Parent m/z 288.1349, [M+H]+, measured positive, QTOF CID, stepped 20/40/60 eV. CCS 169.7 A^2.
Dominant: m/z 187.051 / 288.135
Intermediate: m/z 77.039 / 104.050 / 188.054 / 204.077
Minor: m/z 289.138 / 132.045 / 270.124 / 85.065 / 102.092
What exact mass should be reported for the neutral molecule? 287.1270
Formula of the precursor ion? C15H18N3O3+
Product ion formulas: 270.124 C15H16N3O2+, 204.077 C10H10N3O2+, 187.051 C10H7N2O2+, 77.039 C6H5+
What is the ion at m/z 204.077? C10H10N3O2+
Can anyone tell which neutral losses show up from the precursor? H2O (water) to 270.124
What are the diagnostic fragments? 77.039 = phenyl
Molecular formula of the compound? C15H17N3O3
DBE: 9
Structural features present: amide, phenol, benzene ring, pyrazole
Top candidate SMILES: O=C(NCC1CCCO1)c1nn(-c2ccccc2)cc1O
Name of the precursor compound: 4-hydroxy-N-[(oxolan-2-yl)methyl]-1-phenyl-1H-pyrazole-3-carboxamide
